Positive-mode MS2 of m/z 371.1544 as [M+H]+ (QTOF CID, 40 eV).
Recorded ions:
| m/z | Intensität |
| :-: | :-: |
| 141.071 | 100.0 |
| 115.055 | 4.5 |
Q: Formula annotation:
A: C19H22N4O2S
Q: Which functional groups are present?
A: tertiary amine, sulfonamide, benzene ring, piperazine, imidazole
Q: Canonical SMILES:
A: Cn1cnc(S(=O)(=O)N2CCN(Cc3cccc4ccccc34)CC2)c1
